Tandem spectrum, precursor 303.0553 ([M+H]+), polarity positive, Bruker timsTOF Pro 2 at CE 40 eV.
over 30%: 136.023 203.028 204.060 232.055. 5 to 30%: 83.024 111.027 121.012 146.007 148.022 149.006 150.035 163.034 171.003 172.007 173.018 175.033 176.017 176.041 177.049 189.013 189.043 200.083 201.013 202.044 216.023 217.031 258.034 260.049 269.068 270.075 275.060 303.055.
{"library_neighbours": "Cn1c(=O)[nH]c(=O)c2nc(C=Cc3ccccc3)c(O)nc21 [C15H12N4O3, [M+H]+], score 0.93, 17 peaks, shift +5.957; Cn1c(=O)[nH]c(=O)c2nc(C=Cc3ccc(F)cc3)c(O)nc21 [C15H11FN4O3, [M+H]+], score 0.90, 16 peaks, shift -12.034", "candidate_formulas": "C7H16Cl2N6OS (-1.0 ppm), C13H10N4O3S (+2.2 ppm), C15H11ClN2O3 (+7.3 ppm), C13H7FN4O4 (+9.6 ppm), C17H12ClFO2 (-9.8 ppm); 65 CHNOPSFCl formulas within 10 ppm", "formula": "C13H10N4O3S", "precursor_ion": "C13H11N4O3S+", "smiles": "c1ccsc1C=Cc1nc2c(=O)[nH]c(=O)n(C)c2nc1O", "name": "7-hydroxy-1-methyl-6-[2-(thiophen-2-yl)ethenyl]-1,2,3,4-tetrahydropteridine-2,4-dione"}
